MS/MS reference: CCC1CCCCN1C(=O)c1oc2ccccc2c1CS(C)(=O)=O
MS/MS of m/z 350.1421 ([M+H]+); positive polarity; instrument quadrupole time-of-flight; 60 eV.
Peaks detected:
mz,intensity,formula
77.040,11,C6H5+
91.055,4,C7H7+
102.047,3,C8H6+
103.055,44,C8H7+
115.055,5,C9H7+
119.050,3,C8H7O+
131.050,100,C9H7O+
146.061,5,C9H8NO+
147.044,2,C9H7O2+
159.045,94,C10H7O2+
174.056,6,C10H8NO2+
186.056,5,C11H8NO2+
CCS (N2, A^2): 180.6
